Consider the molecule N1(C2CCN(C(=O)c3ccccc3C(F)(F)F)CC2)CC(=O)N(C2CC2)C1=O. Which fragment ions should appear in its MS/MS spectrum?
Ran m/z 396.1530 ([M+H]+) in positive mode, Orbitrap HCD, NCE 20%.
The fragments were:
mz	intensity	Ion
173.0207	71	C8H4F3O+
207.1122	2	C11H15N2O2+
236.0880	6	C13H12F2NO+
256.0938	13	C13H13F3NO+
376.1458	43	C19H20F2N3O3+
396.1521	100	C19H21F3N3O3+
